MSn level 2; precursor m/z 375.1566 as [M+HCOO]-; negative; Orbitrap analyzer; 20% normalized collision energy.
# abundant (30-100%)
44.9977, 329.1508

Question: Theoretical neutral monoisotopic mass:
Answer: 330.1580
Question: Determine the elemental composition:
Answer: C18H22N2O4
Question: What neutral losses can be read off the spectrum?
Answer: CH2O2 (formic acid from the adduct) to 329.1508
Question: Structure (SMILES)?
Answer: C1(CCC(=O)Nc2ccc3oc(C(=O)OC)cc3c2)CCNCC1
